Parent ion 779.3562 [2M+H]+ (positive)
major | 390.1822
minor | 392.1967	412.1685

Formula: C23H23N3O3
Fragments: 390.1822 C23H24N3O3+
Instrument: Bruker timsTOF Pro 2
Collision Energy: 20 eV
Ccs: 274.9
